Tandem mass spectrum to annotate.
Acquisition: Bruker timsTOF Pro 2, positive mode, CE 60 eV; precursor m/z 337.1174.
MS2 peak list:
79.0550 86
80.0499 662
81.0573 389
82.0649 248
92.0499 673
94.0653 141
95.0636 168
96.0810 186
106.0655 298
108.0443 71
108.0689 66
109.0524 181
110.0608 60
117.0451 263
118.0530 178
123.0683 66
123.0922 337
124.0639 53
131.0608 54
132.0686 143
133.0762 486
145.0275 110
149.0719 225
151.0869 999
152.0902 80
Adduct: [M+H]+
Neutral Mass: 336.1097
Formula: C14H16F4N2O3
Smiles: Cc1cnc2c(c1)N(C(=O)CCOCC(F)(F)C(F)F)CCO2
